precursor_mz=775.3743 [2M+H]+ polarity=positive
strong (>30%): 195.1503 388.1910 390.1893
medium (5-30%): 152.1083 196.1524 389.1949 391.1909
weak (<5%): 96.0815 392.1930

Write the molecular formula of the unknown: C20H26ClN5O. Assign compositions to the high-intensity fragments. 195.1503 C11H19N2O+, 152.1083 C9H14NO+, 96.0815 C6H10N+. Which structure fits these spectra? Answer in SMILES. Cn1c(CN2CCC(N3CCCCC3=O)CC2)nnc1-c1ccc(Cl)cc1. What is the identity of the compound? 1'-{[5-(4-chlorophenyl)-4-methyl-4H-1,2,4-triazol-3-yl]methyl}-[1,4'-bipiperidin]-2-one. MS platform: Bruker timsTOF Pro 2. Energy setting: stepped 20/40/60 eV. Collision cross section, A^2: 284.0.
